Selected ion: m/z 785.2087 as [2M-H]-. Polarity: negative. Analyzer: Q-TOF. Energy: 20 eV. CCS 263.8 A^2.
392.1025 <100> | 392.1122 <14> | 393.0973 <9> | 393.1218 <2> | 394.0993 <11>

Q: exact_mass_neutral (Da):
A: 393.1091
Q: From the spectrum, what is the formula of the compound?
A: C18H20ClN3O5
Q: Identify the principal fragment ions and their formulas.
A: 392.1025 C18H19ClN3O5-
